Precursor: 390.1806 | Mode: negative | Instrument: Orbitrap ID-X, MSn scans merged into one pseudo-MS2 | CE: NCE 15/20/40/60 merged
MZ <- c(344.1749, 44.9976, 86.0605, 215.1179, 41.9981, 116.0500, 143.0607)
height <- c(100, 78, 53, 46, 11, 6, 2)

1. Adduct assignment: [M+HCOO]-
2. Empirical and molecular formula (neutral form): C22H23N3O
3. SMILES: CCCC(=O)N(Cc1cccc2[nH]ccc12)Cc1cccc2[nH]ccc12
4. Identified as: N,N-bis(1H-indol-4-ylmethyl)butanamide
